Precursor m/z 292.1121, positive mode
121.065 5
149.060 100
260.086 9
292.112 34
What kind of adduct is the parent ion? [M+H]+
If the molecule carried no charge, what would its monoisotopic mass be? 291.1041
Which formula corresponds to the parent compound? C14H17N3O2S
Losses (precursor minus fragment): CH4O (methanol) to 260.086
Write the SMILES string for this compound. COC(=O)c1ccc(CSc2nc(C(C)C)n[nH]2)cc1
Instrument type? Bruker timsTOF Pro 2
Collision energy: 20 eV
CCS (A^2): 166.6
